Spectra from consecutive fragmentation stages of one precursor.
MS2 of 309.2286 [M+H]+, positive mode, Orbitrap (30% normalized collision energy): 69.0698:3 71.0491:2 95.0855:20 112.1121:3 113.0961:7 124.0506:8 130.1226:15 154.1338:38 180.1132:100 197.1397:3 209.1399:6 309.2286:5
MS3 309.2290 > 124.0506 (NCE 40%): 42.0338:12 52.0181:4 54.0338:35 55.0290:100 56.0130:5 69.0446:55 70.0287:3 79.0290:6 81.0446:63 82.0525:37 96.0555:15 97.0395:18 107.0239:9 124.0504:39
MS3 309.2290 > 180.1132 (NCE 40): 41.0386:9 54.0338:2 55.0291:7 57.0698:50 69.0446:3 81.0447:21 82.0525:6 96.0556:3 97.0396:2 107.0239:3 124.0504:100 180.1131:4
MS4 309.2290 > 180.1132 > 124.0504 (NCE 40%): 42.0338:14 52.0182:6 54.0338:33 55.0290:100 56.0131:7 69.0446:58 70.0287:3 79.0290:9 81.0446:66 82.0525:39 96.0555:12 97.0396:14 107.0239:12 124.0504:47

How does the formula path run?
C16H29N4O2+ -(C11H23NO)-> C5H6N3O+
C16H29N4O2+ -(C7H15NO)-> C9H14N3O+ -(C4H8)-> C5H6N3O+
Neutral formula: C16H28N4O2. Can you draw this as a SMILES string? CCCCn1ncc(NC(=O)NCC2CCOC(C)C2)c1C.
